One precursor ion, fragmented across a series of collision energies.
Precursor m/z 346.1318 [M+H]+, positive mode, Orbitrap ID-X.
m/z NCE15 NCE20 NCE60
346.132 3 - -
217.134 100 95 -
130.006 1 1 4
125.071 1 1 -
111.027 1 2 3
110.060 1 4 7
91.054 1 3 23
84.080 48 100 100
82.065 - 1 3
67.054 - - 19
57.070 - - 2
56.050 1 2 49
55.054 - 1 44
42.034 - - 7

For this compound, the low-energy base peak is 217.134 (C13H17N2O+) and the high-energy base peak is 84.080 (C5H10N+).
Major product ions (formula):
217.134 C13H17N2O+, 91.054 C7H7+, 84.080 C5H10N+, 67.054 C5H7+, 56.050 C3H6N+, 55.054 C4H7+
What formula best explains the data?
C18H20ClN3O2
Resolved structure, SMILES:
O=C(NCc1ccccc1)N1CCC(Oc2ncccc2Cl)CC1
